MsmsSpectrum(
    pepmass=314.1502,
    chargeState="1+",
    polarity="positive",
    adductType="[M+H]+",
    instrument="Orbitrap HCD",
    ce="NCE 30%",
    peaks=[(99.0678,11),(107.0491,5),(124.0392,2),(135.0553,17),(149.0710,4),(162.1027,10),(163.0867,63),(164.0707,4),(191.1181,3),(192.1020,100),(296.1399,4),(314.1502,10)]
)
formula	C17H19N3O3
fragments	192.1020 C11H14NO2+, 163.0867 C9H11N2O+, 135.0553 C7H7N2O+
rdbe	10
smiles	O=C(COc1ccccc1)NCCCNC(=O)c1ccccn1
